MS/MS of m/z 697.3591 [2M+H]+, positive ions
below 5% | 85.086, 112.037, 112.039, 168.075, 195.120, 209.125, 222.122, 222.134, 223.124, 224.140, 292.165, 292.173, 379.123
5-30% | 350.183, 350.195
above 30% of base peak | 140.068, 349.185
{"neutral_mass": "348.1773", "formula": "C15H23F3N4O2", "fragments": "349.185 C15H24F3N4O2+, 140.068 C5H9F3N+", "groups": "tertiary amine, pyrrolidine, pyrimidine, trifluoromethyl", "smiles": "CCN(CC1CCN(c2cc(=O)n(C)c(=O)n2C)C1)CC(F)(F)F", "instrument": "Bruker timsTOF Pro 2", "collision_energy": "60 eV", "ccs": "252.0"}
